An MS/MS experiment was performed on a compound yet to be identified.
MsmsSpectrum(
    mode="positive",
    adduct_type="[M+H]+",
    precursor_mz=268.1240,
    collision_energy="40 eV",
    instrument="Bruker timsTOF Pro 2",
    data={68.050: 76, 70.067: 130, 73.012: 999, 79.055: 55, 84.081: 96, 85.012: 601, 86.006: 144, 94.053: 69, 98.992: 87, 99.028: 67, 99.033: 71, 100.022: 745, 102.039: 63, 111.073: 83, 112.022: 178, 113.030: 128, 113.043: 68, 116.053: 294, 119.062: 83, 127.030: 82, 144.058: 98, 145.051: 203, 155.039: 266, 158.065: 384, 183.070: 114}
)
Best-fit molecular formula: C11H17N5OS. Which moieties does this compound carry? amide, thioether. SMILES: N(C(=O)C(C)SCc1nnnn1C1CC1)C1CC1. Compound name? N-cyclopropyl-2-{[(1-cyclopropyl-1H-1,2,3,4-tetrazol-5-yl)methyl]sulfanyl}propanamide.
